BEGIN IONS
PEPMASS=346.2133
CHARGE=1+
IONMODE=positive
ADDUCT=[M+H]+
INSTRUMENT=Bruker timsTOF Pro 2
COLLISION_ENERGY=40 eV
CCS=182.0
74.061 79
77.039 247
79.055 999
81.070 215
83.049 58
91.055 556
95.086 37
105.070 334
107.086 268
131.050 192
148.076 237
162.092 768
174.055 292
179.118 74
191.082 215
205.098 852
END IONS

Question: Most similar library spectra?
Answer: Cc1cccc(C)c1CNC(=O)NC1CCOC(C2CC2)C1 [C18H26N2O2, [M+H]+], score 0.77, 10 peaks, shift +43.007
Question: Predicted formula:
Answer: C19H27N3O3
Question: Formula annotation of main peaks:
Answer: 205.098 C11H13N2O2+, 162.092 C10H12NO+, 79.055 C6H7+
Question: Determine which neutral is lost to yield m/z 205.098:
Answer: C8H15NO
Question: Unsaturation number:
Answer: 8
Question: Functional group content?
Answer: amide, urea, benzene ring
Question: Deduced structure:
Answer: CNC(=O)c1cccc(CCNC(=O)NC2CCOC(C3CC3)C2)c1
Question: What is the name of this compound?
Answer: 3-(2-{[(2-cyclopropyloxan-4-yl)carbamoyl]amino}ethyl)-N-methylbenzamide
